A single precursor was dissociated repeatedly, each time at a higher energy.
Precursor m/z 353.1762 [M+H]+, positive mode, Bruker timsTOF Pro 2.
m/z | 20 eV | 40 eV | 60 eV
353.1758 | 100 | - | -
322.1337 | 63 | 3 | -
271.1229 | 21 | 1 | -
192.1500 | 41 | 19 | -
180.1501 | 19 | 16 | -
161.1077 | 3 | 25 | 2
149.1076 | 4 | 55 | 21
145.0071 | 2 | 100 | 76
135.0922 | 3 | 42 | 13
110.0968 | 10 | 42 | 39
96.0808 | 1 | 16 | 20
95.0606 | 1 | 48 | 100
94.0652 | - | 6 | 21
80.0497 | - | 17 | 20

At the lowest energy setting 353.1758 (C15H25N6O2S+) is the base peak; at the highest, 95.0606 (C5H7N2+) is.
Annotated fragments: 322.1337 C14H20N5O2S+, 271.1229 C11H19N4O2S+, 192.1500 C11H18N3+, 180.1501 C10H18N3+, 161.1077 C10H13N2+, 149.1076 C9H13N2+, 145.0071 C4H5N2O2S+, 135.0922 C8H11N2+. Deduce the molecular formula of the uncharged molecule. C15H24N6O2S. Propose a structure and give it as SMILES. O=S(=O)(NCC1CCCN(C)C1c1ccnn1C)c1cnn(C)c1.
